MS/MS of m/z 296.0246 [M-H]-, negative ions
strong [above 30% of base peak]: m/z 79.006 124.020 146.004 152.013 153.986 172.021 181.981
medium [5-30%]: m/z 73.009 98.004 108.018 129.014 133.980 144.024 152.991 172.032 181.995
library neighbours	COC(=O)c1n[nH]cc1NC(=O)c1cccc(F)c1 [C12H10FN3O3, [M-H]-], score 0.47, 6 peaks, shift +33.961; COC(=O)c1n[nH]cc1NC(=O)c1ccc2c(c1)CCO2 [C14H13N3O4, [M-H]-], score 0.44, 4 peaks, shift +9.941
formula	C12H9ClFN3O3
fragments	153.986 C7H2ClFN-; 133.980 C7HClN-; 73.009 C6H-
smiles	COC(=O)c1[nH]ncc1NC(=O)c1ccc(F)c(Cl)c1
instrument	Bruker timsTOF Pro 2
collision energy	60 eV
ccs	259.7
